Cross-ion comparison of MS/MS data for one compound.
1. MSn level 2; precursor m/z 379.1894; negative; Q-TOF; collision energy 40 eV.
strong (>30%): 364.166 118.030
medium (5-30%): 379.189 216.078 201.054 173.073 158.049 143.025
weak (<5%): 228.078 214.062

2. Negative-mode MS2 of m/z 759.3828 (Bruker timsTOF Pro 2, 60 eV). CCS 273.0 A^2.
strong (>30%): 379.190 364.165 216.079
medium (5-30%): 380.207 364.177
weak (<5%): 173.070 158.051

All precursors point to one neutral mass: 380.1967 from 379.1894 as [M-H]-, 380.1950 from 759.3828 as [2M-H]-.
- Predicted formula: C20H24N6O2
- Peak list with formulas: from the [2M-H]- precursor, 379.190 C20H23N6O2-; 364.177 C20H22N5O2-; 216.079 C11H10N3O2-
- Annotation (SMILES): CCn1cnnc1C1CCCN(C(=O)c2cc(-c3ccc(OC)cc3)n[nH]2)C1
